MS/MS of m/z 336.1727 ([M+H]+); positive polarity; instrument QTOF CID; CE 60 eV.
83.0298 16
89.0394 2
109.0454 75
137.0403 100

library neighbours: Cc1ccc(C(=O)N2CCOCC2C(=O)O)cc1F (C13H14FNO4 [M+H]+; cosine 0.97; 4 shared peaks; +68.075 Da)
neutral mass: 335.1645
candidate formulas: C19H26ClNO2 (+0.6 ppm), C17H22FN3O3 (+2.7 ppm), C15H24F3N3S (+3.3 ppm), C14H26ClF4NO (+4.5 ppm), C14H26FN3O3S (-7.4 ppm); 37 CHNOPSFCl formulas within 10 ppm
formula: C17H22FN3O3
diagnostic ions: 109.0454 = fluorobenzyl
smiles: O=C(c1cc(C)ccc1F)N1CCC2C(C1)NC(=O)N2CCOC
